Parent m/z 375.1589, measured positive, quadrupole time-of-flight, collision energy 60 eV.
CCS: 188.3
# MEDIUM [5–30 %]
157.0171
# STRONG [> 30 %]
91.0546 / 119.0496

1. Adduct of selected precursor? [M+H]+
2. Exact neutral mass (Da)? 374.1510
3. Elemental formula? C19H23ClN4O2
4. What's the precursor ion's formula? C19H24ClN4O2+
5. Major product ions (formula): 157.0171 C6H6ClN2O+; 119.0496 C8H7O+; 91.0546 C7H7+
6. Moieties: amide, benzene ring, pyrazole, aryl chloride
7. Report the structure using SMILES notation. C(=O)(c1cccc(C)c1)N1CCCN(C(=O)c2nn(C)c(C)c2Cl)CC1
